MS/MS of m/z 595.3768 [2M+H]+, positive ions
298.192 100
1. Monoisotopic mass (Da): 297.1841
2. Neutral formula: C18H23N3O
3. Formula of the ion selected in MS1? C36H47N6O2+
4. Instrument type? Bruker timsTOF Pro 2
5. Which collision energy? 20 eV
6. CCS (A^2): 249.6
